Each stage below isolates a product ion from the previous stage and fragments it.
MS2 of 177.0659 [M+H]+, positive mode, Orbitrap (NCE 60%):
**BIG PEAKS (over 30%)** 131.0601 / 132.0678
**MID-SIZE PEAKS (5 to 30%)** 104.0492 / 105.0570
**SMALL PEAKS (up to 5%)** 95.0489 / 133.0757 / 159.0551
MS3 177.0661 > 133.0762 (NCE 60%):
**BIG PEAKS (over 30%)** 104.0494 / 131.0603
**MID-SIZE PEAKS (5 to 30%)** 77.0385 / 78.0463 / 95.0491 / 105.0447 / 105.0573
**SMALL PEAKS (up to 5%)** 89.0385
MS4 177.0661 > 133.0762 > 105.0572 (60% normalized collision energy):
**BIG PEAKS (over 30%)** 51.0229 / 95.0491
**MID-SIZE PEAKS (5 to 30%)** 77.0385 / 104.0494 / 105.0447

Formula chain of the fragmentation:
C9H9N2O2+ -(CO2)-> C8H9N2+ -(CH2N)-> C7H7N+
formula	C9H8N2O2
smiles	O=C(O)Cc1ccc2nc[nH]c2c1
